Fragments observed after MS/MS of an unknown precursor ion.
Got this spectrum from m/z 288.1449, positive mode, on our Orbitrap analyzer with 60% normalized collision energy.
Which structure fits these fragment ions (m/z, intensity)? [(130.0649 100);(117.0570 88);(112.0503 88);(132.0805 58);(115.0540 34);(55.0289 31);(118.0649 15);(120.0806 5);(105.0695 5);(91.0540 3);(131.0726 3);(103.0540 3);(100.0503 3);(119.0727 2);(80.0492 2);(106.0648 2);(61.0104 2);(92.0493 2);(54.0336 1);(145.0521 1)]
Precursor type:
[M+H]+
What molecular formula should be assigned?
C14H17N5O2
2D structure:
Cn1cnn(CC(=O)N2CCCC2c2cccnc2)c1=O
